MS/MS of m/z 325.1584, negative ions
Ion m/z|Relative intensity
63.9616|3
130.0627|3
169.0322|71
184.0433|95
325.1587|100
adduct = [M-H]-
formula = C16H26N2O3S
smiles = c1(C)cc(C)ccc1S(=O)(=O)NCCCC(=O)N(CC)CC
instrument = Bruker timsTOF Pro 2
collision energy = stepped 20/40/60 eV
ccs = 180.9
